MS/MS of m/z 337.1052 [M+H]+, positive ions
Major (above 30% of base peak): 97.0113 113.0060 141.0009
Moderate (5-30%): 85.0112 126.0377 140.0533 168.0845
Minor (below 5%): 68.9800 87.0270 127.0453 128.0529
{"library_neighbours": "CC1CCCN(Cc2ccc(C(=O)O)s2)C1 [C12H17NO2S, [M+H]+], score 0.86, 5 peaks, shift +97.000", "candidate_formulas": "C15H20Cl2F2N2 (+2.3 ppm), C16H20N2O2S2 (+3.9 ppm), C21H12N4O (-9.5 ppm); 93 CHNOPSFCl formulas within 10 ppm", "formula": "C16H20N2O2S2", "precursor_ion": "C16H21N2O2S2+", "fragments": "168.0845 C9H14NS+; 141.0009 C6H5O2S+; 140.0533 C7H10NS+; 127.0453 C6H9NS+; 126.0377 C6H8NS+; 113.0060 C5H5OS+; 97.0113 C5H5S+; 85.0112 C4H5S+", "smiles": "N1(Cc2ccc(C(=O)O)s2)CCCC(c2nc(C)c(C)s2)C1", "instrument": "Bruker timsTOF Pro 2", "collision_energy": "60 eV", "ccs": "177.2"}
